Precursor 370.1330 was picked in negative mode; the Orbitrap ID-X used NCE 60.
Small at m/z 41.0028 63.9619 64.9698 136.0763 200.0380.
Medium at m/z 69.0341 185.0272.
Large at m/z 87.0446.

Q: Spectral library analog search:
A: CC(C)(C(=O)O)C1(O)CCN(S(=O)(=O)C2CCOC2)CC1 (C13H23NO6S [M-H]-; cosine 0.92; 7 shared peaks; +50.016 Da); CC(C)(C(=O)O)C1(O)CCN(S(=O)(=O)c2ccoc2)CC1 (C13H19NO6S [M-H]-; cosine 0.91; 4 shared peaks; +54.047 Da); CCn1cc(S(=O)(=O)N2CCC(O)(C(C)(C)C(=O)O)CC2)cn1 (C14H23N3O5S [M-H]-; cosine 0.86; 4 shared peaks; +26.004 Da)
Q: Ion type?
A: [M-H]-
Q: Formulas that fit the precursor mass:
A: C17H25NO6S (0.0 ppm), C11H26N5O5PS (+2.8 ppm), C16H20F3N5S (+3.0 ppm), C18H21N5O2S (-3.6 ppm); 38 CHNOPSFCl formulas within 5 ppm
Q: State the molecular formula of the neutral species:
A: C17H25NO6S
Q: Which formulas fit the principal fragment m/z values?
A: 185.0272 C8H9O3S-; 87.0446 C4H7O2-; 69.0341 C4H5O-
Q: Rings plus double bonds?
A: 6
Q: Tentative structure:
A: COCc1cccc(S(=O)(=O)N2CCC(O)(C(C)(C)C(=O)O)CC2)c1
